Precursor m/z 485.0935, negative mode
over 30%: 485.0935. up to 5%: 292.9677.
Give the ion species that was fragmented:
[M-H]-
Which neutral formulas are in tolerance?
C20H21F3N4O3S2 (+0.1 ppm), C14H27Cl2F3N6OS2 (-1.9 ppm), C13H18F4N10O2S2 (+3.3 ppm); 240 CHNOPSFCl formulas within 5 ppm
Which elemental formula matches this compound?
C20H21F3N4O3S2
What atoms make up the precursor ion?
C20H20F3N4O3S2-
Proposed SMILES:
COc1cccc(N2CCN(S(=O)(=O)c3cc(-c4cc(C(F)(F)F)[nH]n4)sc3C)CC2)c1
Compound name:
1-(3-METHOXYPHENYL)-4-({2-METHYL-5-[5-(TRIFLUOROMETHYL)-1H-PYRAZOL-3-YL]THIOPHEN-3-YL}SULFONYL)PIPERAZINE
Instrument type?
Orbitrap ID-X
CE:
NCE 20%
